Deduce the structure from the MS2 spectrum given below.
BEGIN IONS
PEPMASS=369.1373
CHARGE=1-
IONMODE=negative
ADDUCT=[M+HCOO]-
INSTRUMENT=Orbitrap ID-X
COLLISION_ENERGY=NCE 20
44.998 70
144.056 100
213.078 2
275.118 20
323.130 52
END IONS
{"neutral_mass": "324.1386", "precursor_ion": "C19H18FN4O3-", "fragments": "323.130 C18H16FN4O-; 144.056 C8H6N3-", "neutral_losses": "CH2O2 (formic acid from the adduct) to 323.130", "formula": "C18H17FN4O", "rdbe": "12", "groups": "amide; benzene ring; aryl fluoride", "smiles": "Cc1cccc(C(=O)NCCn2cc(-c3ccccc3)nn2)c1F"}
